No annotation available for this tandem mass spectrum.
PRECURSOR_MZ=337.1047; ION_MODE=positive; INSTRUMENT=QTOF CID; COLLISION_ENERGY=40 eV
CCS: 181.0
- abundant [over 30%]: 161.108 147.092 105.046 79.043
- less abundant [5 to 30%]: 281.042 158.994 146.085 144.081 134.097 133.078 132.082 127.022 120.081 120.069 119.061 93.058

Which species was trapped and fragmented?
[M+H]+
Molecular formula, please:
C16H20N2O2S2
Connectivity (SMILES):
Cc1cc(C)c(S(=O)(=O)N2CC(C)(C)C2c2ccncc2)s1
